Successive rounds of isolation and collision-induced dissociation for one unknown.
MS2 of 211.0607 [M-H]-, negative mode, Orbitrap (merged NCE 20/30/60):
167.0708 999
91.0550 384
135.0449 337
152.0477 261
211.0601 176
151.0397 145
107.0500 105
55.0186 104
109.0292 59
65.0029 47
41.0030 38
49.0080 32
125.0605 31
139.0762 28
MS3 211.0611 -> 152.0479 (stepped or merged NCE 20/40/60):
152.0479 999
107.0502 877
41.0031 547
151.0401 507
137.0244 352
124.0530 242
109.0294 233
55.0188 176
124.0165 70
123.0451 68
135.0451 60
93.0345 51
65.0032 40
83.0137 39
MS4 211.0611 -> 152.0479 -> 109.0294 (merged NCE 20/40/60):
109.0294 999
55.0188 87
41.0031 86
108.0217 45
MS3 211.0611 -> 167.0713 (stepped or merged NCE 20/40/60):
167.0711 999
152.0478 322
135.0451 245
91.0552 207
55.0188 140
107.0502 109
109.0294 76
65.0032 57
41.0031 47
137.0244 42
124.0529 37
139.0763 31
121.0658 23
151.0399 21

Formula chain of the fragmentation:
C10H11O5- -(C2H3O2)-> C8H8O3- -(C2H3O)-> C6H5O2-
C10H11O5- -(CO2)-> C9H11O3-
Question: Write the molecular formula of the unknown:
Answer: C10H12O5
Question: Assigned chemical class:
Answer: Pyrans / Pyranones and derivatives
Question: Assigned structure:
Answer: O=C(O)CC(C)c1cc(OC)cc(=O)o1
Question: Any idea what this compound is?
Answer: 3-(4-methoxy-6-oxopyran-2-yl)butanoic acid
